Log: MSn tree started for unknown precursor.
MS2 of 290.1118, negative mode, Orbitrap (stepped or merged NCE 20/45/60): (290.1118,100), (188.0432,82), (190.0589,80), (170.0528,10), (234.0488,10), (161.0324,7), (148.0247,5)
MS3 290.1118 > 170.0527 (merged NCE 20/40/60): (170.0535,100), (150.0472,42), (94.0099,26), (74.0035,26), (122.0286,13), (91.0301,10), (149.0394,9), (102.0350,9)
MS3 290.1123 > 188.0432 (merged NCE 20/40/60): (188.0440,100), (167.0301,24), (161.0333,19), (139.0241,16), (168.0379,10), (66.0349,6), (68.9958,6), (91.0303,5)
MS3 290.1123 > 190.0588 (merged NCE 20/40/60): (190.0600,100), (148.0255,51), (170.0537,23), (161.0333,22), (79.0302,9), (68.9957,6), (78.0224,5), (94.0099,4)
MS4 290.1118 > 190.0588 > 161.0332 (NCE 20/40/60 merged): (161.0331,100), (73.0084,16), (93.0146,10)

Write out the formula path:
C12H15F3N3O2- -(C5H9FO2)-> C7H6F2N3-
C12H15F3N3O2- -(C5H10O2)-> C7H5F3N3-
C12H15F3N3O2- -(C5H8O2)-> C7H7F3N3- -(CH3N)-> C6H4F3N2-
What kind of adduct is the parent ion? [M-H]-. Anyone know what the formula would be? C12H16F3N3O2. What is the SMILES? CC(C)(C)OC(=O)N1CCc2c(C(F)(F)F)n[nH]c2C1.
